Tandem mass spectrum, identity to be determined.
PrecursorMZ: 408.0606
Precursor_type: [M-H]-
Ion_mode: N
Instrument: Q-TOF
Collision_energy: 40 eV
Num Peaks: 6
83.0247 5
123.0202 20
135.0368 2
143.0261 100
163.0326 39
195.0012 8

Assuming [M-H]-, what neutral mass results? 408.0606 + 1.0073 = 409.0679 Da.
Mass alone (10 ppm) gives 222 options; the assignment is C15H18ClF2N3O4S, error +1.0 ppm, RDBE 7.
Reading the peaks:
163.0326 C5H5F2N2O2-, loss of C10H12ClNO2S
143.0261 C5H4FN2O2-, loss of C10H13ClFNO2S
123.0202 C5H3N2O2-, loss of C10H14ClF2NO2S
83.0247 C3H3N2O-, loss of C12H14ClF2NO3S
Product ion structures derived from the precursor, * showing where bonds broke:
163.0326 *C(=O)NCC(=O)NCC(F)F
83.0247 *CNC(=O)CN*
Everything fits O=C(CNC(=O)c1cc(S(=O)(=O)N2CCCC2)ccc1Cl)NCC(F)F, a C15H18ClF2N3O4S molecule.
